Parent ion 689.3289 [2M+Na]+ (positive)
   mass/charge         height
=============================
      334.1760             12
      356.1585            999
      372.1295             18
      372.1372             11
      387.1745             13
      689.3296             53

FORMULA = C17H23N3O4
INSTRUMENT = Bruker timsTOF Pro 2
COLLISION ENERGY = 20 eV
CCS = 257.1
